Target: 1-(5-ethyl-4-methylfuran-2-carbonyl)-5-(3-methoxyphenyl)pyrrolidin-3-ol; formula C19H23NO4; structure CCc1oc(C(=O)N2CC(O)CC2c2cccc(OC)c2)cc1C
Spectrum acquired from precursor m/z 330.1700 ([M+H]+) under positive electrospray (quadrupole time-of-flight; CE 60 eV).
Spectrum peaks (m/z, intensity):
137.060 100; 81.070 18; 79.055 15
144.058 10; 77.039 5; 122.037 5
127.055 5; 94.042 4
CCS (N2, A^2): 181.2
